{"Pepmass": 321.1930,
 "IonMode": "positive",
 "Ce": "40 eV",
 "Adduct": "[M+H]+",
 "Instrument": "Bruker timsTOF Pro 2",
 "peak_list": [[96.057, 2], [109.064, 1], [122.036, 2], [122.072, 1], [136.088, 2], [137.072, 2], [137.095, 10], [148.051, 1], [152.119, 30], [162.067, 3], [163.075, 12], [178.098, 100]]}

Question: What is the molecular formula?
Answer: C16H24N4O3
Question: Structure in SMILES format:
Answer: CC(C)(C)c1ncc(NC(=O)NC2CCC(C(=O)O)CC2)cn1
